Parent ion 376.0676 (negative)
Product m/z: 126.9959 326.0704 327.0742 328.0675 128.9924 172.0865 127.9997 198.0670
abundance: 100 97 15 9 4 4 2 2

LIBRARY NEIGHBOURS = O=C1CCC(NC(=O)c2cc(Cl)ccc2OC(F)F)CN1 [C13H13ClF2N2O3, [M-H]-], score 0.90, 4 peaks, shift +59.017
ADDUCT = [M-H]-
CANDIDATE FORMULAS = C18H14ClF2N3O2 (+1.6 ppm), C24H9F2N3 (-4.2 ppm), C15H12FN5O6 (-6.1 ppm), C11H20ClNO11 (+6.3 ppm); 145 CHNOPSFCl formulas within 10 ppm
FORMULA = C18H14ClF2N3O2
PRECURSOR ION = C18H13ClF2N3O2-
SMILES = O=C(Nc1nn(-c2ccccc2)cc1C)c1cc(Cl)ccc1OC(F)F
INSTRUMENT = Bruker timsTOF Pro 2
COLLISION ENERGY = 40 eV
CCS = 187.8
